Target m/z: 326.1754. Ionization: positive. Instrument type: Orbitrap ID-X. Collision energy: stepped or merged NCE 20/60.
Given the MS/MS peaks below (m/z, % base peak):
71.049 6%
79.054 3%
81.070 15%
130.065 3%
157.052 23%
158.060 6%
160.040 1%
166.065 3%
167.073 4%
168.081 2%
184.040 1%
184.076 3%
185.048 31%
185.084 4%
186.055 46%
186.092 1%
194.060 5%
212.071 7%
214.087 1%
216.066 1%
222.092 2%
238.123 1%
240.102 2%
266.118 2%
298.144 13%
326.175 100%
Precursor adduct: [M+H]+. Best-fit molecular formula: C20H23NO3. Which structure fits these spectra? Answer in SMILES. COC1CCC(C(=O)c2ccc3nc4c(cc3c2)CCCO4)CC1.
